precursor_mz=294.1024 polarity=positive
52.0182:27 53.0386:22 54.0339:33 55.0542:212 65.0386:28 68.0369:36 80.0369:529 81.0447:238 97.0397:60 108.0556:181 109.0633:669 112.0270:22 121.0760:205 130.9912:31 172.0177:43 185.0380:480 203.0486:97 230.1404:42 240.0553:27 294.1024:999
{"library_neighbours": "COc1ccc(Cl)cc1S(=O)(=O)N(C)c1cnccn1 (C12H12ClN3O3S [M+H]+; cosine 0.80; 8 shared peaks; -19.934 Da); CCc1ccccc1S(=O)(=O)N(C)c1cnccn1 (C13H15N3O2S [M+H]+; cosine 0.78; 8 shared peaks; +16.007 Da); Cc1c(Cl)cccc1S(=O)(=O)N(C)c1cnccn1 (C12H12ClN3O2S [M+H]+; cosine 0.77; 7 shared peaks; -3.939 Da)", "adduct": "[M+H]+", "formula": "C12H15N5O2S", "precursor_ion": "C12H16N5O2S+", "fragments": "185.0380 C7H9N2O2S+, 109.0633 C5H7N3+, 80.0369 C4H4N2+", "smiles": "CN(c1cnccn1)S(=O)(=O)c1cnn(C2CCC2)c1", "instrument": "Orbitrap ID-X", "collision_energy": "NCE 20/30/45/60 merged"}
